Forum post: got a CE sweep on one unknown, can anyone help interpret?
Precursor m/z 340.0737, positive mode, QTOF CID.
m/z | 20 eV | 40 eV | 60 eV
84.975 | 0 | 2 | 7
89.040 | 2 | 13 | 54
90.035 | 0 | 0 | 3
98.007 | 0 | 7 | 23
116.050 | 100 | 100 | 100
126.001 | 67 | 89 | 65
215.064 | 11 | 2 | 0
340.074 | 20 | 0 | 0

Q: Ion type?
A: [M+H]+
Q: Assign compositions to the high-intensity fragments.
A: 126.001 C5H4NOS+
Q: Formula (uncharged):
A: C15H12F3N3OS
Q: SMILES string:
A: Cc1nc(C(=O)N(Cc2ccc(C#N)cc2)CC(F)(F)F)cs1
